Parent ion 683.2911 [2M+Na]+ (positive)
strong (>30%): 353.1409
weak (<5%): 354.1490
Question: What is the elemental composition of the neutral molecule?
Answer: C17H22N4OS
Question: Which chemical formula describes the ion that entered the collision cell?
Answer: C34H44N8NaO2S2+
Question: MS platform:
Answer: Bruker timsTOF Pro 2
Question: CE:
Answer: 40 eV
Question: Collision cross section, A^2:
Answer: 266.6
